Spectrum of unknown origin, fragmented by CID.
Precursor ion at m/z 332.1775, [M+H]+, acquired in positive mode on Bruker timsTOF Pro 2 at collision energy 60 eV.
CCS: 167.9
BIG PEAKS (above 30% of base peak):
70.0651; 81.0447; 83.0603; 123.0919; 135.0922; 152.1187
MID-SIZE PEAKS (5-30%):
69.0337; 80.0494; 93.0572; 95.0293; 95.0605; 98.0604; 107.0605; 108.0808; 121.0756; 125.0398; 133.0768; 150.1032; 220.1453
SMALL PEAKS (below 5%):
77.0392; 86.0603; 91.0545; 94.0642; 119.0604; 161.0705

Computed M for [M+H]+: 332.1775 - 1.0073 = 331.1702
Of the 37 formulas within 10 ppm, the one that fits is C18H22FN3O2 (+1.9 ppm, RDBE 9).
Explained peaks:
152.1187 C8H14N3+, loss of C10H9FO2
135.0922 C8H11N2+, loss of C10H12FNO2
123.0919 C7H11N2+, loss of C11H12FNO2
107.0605 C6H7N2+, loss of C12H16FNO2
83.0603 C4H7N2+, loss of C14H16FNO2
81.0447 C4H5N2+, loss of C14H18FNO2
70.0651 C4H8N+, loss of C14H15FN2O2
Everything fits O=C(CCCOc1cccc(F)c1)N1CCCC(c2ccn[nH]2)C1, a C18H22FN3O2 molecule.
